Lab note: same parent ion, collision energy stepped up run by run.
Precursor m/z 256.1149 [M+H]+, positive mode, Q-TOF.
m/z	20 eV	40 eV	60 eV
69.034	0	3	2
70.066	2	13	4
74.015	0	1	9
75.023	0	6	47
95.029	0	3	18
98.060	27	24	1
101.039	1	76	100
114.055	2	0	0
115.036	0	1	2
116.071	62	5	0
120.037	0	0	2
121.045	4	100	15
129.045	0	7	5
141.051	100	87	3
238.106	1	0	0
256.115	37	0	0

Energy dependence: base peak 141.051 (C8H7F2+) at low CE -> 101.039 (C8H5+) at high CE.
fragments: 141.051 C8H7F2+; 121.045 C8H6F+; 116.071 C5H10NO2+; 101.039 C8H5+; 98.060 C5H8NO+; 95.029 C6H4F+; 75.023 C6H3+; 70.066 C4H8N+
formula: C13H15F2NO2
smiles: CC(c1cc(F)ccc1F)N1CCC(C(=O)O)C1
